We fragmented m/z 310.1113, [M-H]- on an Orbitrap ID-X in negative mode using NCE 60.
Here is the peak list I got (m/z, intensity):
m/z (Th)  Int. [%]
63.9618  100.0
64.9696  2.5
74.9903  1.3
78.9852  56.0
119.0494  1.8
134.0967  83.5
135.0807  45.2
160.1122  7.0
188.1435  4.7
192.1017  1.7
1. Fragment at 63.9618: O2S-
2. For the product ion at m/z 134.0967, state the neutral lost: C6H8O4S
3. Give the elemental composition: C15H21NO4S
4. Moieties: amide, benzene ring
5. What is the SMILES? CC(C)c1ccc(OCC(=O)NC2CCS(=O)(=O)C2)cc1
